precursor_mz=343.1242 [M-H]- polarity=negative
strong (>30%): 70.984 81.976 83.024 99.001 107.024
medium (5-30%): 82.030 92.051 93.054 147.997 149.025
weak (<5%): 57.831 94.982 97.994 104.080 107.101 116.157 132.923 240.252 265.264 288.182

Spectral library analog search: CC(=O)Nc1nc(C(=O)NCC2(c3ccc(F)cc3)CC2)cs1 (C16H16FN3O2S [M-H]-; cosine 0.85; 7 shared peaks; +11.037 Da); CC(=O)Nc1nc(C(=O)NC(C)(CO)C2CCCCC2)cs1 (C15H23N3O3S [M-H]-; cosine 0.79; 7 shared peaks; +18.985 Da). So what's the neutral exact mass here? 344.1307. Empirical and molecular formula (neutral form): C17H20N4O2S. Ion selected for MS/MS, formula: C17H19N4O2S-. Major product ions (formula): 99.001 C3H3N2S-, 82.030 C4H4NO-, 81.976 C3NS-. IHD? 10. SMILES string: CC(=O)Nc1nc(C(=O)NCC2CCN(c3ccccc3)C2)cs1. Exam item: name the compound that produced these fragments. 2-acetamido-N-[(1-phenylpyrrolidin-3-yl)methyl]-1,3-thiazole-4-carboxamide. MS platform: Bruker timsTOF Pro 2. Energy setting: 60 eV. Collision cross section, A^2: 194.1.
